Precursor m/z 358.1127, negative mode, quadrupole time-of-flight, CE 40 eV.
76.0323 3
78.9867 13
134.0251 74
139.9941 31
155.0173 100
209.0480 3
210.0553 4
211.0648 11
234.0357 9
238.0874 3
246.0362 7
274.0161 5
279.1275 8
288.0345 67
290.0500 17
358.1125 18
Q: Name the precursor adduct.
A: [M-H]-
Q: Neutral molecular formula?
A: C19H21NO4S
Q: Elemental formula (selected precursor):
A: C19H20NO4S-
Q: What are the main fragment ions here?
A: 290.0500 C14H12NO4S-; 288.0345 C14H10NO4S-; 155.0173 C7H7O2S-; 139.9941 C6H4O2S-; 134.0251 C7H4NO2-
Q: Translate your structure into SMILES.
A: CS(=O)(=O)c1ccc(C(=O)Nc2cccc(OC3CCCC3)c2)cc1
